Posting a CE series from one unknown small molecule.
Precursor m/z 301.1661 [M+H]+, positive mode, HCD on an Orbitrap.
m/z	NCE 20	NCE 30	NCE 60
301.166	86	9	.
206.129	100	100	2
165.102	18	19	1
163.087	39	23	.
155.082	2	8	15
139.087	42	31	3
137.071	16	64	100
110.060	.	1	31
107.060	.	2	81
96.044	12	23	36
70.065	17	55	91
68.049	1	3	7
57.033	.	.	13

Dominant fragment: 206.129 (C11H16N3O+) at low energy, 137.071 (C7H9N2O+) at high energy.
Question: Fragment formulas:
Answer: 206.129 C11H16N3O+, 165.102 C9H13N2O+, 163.087 C9H11N2O+, 139.087 C7H11N2O+, 137.071 C7H9N2O+, 110.060 C6H8NO+, 107.060 C6H7N2+, 96.044 C5H6NO+
Question: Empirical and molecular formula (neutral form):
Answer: C16H20N4O2
Question: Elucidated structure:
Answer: c1cncc(OC2CCN(Cc3n[nH]c4c3COCC4)C2)c1
